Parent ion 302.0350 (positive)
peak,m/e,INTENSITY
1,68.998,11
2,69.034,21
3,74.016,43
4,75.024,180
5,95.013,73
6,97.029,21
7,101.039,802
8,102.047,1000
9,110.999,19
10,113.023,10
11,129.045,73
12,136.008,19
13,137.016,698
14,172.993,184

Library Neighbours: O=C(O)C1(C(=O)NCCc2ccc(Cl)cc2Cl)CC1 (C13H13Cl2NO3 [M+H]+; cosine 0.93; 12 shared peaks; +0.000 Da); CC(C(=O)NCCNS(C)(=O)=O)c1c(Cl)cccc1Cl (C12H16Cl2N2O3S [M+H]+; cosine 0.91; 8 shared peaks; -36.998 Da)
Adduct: [M+H]+
Neutral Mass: 301.0272
Formula: C13H13Cl2NO3
Smiles: C(Cc1c(Cl)cccc1Cl)NC(=O)C1(C(=O)O)CC1
Name: 1-{[2-(2,6-dichlorophenyl)ethyl]carbamoyl}cyclopropane-1-carboxylic acid
Instrument: Bruker timsTOF Pro 2
Collision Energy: 60 eV
Ccs: 161.3
